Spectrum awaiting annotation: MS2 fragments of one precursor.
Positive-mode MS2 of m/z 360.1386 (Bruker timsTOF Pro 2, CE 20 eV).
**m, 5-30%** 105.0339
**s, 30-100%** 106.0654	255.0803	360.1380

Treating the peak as [M+H]+ leaves a neutral of 360.1386 - 1.0073 = 359.1313 Da.
Filtering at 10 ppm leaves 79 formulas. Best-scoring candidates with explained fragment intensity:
C18H19ClFN5 +0.1 ppm, 100%
C11H21N9OS2 +0.8 ppm, 100%
C26H17NO +0.9 ppm, 100%
C18H21N3O3S +2.7 ppm, 100%
C14H21N3O8 -4.3 ppm, 100%
On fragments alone C18H21N3O3S and C26H17NO are a draw. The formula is C18H21N3O3S (+2.7 ppm, RDBE 10).
Interpretation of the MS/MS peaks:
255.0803 C11H15N2O3S+, loss of C7H7N
106.0654 C7H8N+, loss of C11H14N2O3S
105.0339 C7H5O+, loss of C11H17N3O2S; benzoyl
Parts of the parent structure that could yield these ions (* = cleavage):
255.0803 *N(C)S(=O)(=O)C1CN(C(=O)c2ccccc2)C1
106.0654 *C(C)c1cccnc1
105.0339 *C(=O)c1ccccc1
The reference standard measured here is 1-benzoyl-N-methyl-N-[1-(pyridin-3-yl)ethyl]azetidine-3-sulfonamide, C18H21N3O3S, C(C)(c1cccnc1)N(C)S(=O)(=O)C1CN(C(=O)c2ccccc2)C1.
